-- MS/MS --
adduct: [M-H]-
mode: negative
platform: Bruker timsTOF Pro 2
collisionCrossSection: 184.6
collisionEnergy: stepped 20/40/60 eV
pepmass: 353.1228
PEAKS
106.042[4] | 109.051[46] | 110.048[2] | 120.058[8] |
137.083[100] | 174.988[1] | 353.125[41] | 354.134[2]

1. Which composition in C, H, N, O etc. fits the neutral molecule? C16H17F3N4O2
2. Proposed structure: O=C(Cc1cccc(OCC(F)(F)F)c1)NC1(c2nnc[nH]2)CCC1
3. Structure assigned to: N-[1-(4H-1,2,4-triazol-3-yl)cyclobutyl]-2-[3-(2,2,2-trifluoroethoxy)phenyl]acetamide
